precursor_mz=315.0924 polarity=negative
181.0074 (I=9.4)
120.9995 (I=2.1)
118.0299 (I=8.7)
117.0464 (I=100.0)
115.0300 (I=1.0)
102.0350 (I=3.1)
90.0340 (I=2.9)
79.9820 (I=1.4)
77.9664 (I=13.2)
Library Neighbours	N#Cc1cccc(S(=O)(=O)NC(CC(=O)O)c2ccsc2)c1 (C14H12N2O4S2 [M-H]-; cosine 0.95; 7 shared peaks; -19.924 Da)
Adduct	[M-H]-
Formula	C15H16N4O2S
Fragments	181.0074 C7H5N2O2S-; 117.0464 C7H5N2-; 77.9664 NO2S-
Smiles	N#Cc1cccc(S(=O)(=O)NCc2cnn3c2CCCC3)c1
Instrument	Bruker timsTOF Pro 2
Collision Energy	60 eV
Ccs	171.8
